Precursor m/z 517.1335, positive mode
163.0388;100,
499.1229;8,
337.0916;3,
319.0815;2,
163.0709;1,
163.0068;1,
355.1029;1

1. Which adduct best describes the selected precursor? [M+H]+
2. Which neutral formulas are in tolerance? C19H17FN10O7 (-0.7 ppm), C25H24O12 (-1.1 ppm), C21H23ClF6N2O4 (+2.3 ppm), C24H21N8O2PS (+3.2 ppm), C23H30Cl2F4O2S (-3.4 ppm); 284 CHNOPSFCl formulas within 5 ppm
3. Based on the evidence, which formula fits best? C25H24O12
4. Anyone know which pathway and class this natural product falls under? Shikimates and Phenylpropanoids / Phenylpropanoids (C6-C3) / Cinnamic acids and derivatives
5. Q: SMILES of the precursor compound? O=C(C=Cc1ccc(O)c(O)c1)OC1C(O)CC(OC(=O)C=Cc2ccc(O)c(O)c2)(C(=O)O)CC1O
6. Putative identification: 1,4-Dicaffeoylquinic acid
7. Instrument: Orbitrap ID-X
8. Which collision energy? NCE 15
